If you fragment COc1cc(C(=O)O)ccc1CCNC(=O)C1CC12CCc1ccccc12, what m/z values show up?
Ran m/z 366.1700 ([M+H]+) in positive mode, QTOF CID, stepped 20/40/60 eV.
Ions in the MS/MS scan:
Mz 105.071 Int 11 C8H9+
Mz 115.055 Int 17 C9H7+
Mz 128.063 Int 78 C10H8+
Mz 143.086 Int 46 C11H11+
Mz 149.060 Int 15 C9H9O2+
Mz 152.063 Int 15 C12H8+
Mz 153.070 Int 51 C12H9+
Mz 161.060 Int 16 C10H9O2+
Mz 171.081 Int 100 C12H11O+
Mz 178.087 Int 13 C10H12NO2+
Mz 179.071 Int 17 C10H11O3+
Mz 366.171 Int 25 C22H24NO4+
